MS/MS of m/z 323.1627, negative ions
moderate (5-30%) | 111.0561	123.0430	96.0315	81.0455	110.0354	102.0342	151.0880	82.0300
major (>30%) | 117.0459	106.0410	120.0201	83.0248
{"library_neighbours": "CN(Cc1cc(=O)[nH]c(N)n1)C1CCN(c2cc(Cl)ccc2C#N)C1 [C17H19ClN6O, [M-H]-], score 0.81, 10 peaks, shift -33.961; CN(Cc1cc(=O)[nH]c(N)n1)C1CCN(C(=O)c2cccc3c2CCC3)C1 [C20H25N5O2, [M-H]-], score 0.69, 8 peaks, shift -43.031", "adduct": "[M-H]-", "formula": "C17H20N6O", "fragments": "120.0201 C5H2N3O-; 117.0459 C7H5N2-; 106.0410 C5H4N3-", "groups": "tertiary amine; aniline nitrogen; nitrile; benzene ring; pyrrolidine; pyrimidine", "smiles": "CN(Cc1cc(=O)[nH]c(N)n1)C1CCN(c2ccc(C#N)cc2)C1", "instrument": "Bruker timsTOF Pro 2", "collision_energy": "60 eV", "ccs": "186.4"}
